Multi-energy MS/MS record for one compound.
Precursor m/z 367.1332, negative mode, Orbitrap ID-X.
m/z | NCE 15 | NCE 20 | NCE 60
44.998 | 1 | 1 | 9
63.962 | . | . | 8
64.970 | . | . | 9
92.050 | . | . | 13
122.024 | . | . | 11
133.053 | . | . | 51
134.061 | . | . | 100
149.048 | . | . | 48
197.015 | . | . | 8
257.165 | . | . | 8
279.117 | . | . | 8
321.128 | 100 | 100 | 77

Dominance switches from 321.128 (C16H21N2O3S-) to 134.061 (C8H8NO-) across the collision energy range.
ADDUCT: [M+HCOO]-
FORMULA: C16H22N2O3S
SMILES: CC(=O)Nc1ccc(S(=O)(=O)NCC2CC3CCC2C3)cc1
NAME: N-(4-{[(bicyclo[2.2.1]hept-2-ylmethyl)amino]sulfonyl}phenyl)acetamide
